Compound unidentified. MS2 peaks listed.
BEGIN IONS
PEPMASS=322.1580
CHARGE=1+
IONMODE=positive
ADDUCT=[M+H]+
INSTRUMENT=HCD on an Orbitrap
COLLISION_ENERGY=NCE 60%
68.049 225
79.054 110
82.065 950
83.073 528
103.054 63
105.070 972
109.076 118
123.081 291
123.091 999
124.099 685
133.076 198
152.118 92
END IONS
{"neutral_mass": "321.1511", "precursor_ion": "C16H24N3O2S+", "fragments": "152.118 C8H14N3+, 133.076 C8H9N2+, 124.099 C7H12N2+, 123.091 C7H11N2+, 109.076 C6H9N2+, 105.070 C8H9+, 103.054 C8H7+", "formula": "C16H23N3O2S", "rdbe": "7", "groups": "sulfonamide; benzene ring; pyrazole", "smiles": "Cc1ccc(C)c(S(=O)(=O)N(C)Cc2c(C)nn(C)c2C)c1"}
